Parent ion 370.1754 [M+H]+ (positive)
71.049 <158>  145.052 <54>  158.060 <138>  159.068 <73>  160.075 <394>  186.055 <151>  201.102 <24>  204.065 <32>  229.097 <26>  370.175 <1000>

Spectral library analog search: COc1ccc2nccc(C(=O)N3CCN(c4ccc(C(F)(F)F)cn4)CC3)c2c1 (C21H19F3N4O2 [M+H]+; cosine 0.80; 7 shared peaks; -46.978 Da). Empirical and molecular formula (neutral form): C20H23N3O4. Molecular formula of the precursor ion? C20H24N3O4+. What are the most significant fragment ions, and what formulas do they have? 186.055 C11H8NO2+, 160.075 C10H10NO+, 71.049 C4H7O+. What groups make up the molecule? amide, methoxy, benzene ring, pyridine, piperazine. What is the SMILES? COc1ccc2nccc(C(=O)N3CCN(C(=O)C4CCCO4)CC3)c2c1. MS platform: Orbitrap ID-X. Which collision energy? NCE 20/60 merged.
